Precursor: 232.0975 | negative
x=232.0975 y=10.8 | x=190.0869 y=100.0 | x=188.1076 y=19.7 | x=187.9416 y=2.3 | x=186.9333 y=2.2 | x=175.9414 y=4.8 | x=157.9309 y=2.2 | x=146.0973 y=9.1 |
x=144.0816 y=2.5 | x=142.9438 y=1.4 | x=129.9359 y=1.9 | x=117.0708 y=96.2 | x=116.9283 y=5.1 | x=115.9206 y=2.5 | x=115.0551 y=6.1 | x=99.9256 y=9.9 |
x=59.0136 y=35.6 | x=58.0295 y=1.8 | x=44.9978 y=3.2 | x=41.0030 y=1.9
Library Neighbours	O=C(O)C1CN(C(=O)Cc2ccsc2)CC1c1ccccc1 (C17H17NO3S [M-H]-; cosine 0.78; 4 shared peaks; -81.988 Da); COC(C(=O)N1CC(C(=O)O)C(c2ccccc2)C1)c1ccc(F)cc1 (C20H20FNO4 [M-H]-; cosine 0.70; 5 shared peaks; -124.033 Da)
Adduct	[M-H]-
Formula	C13H15NO3
Neutral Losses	C2H2O (ketene) to 190.0869; CO2 (carbon dioxide) to 188.1076
Class	Organoheterocyclic compounds / Tetrahydroisoquinolines
Groups	carboxylic acid, amide, benzene ring
Smiles	CC(=O)N1CCc2ccccc2C1CC(=O)O
Instrument	Orbitrap ID-X, MSn scans merged into one pseudo-MS2
Collision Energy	NCE 20/30/40/60 merged
